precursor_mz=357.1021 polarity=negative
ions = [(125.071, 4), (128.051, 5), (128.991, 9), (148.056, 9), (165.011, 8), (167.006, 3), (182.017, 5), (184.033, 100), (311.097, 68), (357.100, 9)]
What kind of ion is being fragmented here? [M+HCOO]-
What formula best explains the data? C15H18ClFN2O2
Q: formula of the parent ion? C16H19ClFN2O4-
Losses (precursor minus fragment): CH2O2 (formic acid from the adduct) to 311.097
Suggested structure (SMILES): O=C(NC1CCOCC1)NC1CC1c1ccc(Cl)c(F)c1
Chemical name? 3-[(1R,2S)-2-(4-chloro-3-fluorophenyl)cyclopropyl]-1-(oxan-4-yl)urea
Which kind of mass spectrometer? Bruker timsTOF Pro 2
Energy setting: 20/40/60 eV combined
CCS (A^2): 187.9
